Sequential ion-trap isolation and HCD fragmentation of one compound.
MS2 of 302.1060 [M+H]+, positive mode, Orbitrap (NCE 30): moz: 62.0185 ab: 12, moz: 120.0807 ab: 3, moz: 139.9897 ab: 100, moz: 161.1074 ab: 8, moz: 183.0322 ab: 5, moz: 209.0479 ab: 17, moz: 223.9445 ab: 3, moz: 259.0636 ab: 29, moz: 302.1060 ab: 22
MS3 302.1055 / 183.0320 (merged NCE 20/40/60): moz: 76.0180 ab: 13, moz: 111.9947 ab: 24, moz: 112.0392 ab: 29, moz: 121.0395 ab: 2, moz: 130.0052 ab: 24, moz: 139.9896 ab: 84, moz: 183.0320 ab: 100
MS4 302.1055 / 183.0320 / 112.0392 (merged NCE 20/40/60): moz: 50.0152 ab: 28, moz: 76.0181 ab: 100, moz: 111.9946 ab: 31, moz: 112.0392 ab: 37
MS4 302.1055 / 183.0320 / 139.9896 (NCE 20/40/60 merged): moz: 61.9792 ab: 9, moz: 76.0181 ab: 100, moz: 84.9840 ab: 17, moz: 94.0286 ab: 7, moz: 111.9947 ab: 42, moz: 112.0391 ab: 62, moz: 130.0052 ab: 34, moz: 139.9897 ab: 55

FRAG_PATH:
C16H17ClN3O+, minus C8H9N gives C8H8ClN2O+, minus C2H5N gives C6H3ClNO+
Q: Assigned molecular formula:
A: C16H16ClN3O
Q: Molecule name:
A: 1-(2-CHLORONICOTINOYL)-4-PHENYLPIPERAZINE
Q: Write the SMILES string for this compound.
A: c1ccnc(Cl)c1C(=O)N1CCN(c2ccccc2)CC1
